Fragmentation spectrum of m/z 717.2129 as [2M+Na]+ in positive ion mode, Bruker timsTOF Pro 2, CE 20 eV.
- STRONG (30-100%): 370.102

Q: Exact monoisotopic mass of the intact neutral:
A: 347.1115
Q: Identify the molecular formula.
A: C14H19F2N3O3S
Q: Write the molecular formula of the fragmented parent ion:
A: C28H38F4N6NaO6S2+
